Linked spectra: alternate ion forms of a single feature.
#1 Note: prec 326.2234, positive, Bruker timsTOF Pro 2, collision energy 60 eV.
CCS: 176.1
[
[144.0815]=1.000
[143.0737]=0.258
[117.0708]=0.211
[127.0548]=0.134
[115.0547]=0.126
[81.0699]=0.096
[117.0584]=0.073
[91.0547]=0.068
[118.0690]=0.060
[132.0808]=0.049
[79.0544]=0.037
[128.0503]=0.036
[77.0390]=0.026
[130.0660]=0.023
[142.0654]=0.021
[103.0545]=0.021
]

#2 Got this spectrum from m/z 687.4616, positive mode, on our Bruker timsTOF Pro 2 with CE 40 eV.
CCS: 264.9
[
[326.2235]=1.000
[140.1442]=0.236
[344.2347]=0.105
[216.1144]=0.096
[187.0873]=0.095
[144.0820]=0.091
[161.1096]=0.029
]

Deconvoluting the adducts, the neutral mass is 343.2267 from 326.2234 as [M+H-H2O]+; 343.2272 from 687.4616 as [2M+H]+.
MolecularFormula:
C20H29N3O2
Identify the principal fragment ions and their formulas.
from the [2M+H]+ precursor, 344.2347 C20H30N3O2+, 326.2235 C20H28N3O+, 216.1144 C12H14N3O+, 187.0873 C11H11N2O+, 140.1442 C9H18N+
What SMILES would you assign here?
c1cccc2c(CCNC(=O)NCC(C)(O)C3CCCCC3)c[nH]c12
